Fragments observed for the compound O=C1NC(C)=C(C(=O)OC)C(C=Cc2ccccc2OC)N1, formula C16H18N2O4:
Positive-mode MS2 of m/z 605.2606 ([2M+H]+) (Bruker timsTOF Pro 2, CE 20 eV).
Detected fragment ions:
strong (>30%): 303.1345 [C16H19N2O4+]
medium (5-30%): 169.0617 [C7H9N2O3+] 271.1085 [C15H15N2O3+]
weak (<5%): 188.0712 [C11H10NO2+] 260.1292 [C15H18NO3+] 254.0808 [C15H12NO3+]
CCS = 240.5
